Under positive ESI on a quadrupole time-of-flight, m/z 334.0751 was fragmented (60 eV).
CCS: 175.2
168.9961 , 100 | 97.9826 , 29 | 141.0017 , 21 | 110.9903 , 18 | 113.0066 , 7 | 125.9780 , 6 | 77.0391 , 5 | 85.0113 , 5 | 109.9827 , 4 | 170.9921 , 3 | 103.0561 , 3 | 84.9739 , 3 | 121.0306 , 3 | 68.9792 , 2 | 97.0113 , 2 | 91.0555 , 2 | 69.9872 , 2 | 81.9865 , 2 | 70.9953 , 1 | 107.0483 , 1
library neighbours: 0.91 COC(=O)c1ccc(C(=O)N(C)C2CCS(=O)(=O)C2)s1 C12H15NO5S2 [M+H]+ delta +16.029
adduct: [M+H]+
formula: C16H15NO5S
smiles: COC(=O)c1ccc(C(=O)NCC2COc3ccccc3O2)s1
name: methyl 5-{[(2,3-dihydro-1,4-benzodioxin-2-yl)methyl]carbamoyl}thiophene-2-carboxylate
